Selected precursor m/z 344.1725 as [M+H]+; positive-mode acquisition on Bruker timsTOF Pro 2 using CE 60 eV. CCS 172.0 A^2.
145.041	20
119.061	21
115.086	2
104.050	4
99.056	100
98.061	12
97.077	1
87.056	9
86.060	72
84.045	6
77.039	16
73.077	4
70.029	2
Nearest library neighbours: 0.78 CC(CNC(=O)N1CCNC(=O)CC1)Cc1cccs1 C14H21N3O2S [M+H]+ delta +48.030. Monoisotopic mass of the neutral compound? 343.1644. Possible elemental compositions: C17H21N5O3 (+2.3 ppm), C9H26ClN9OS (-5.0 ppm), C12H21F4N5O2 (+6.1 ppm), C16H25NO7 (+6.2 ppm); 41 CHNOPSFCl formulas within 10 ppm. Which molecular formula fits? C17H21N5O3. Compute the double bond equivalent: 10. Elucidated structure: O=C1CCN(C(=O)NCC(C)c2nc(-c3ccccc3)no2)CCN1. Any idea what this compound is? 5-oxo-N-[2-(3-phenyl-1,2,4-oxadiazol-5-yl)propyl]-1,4-diazepane-1-carboxamide.
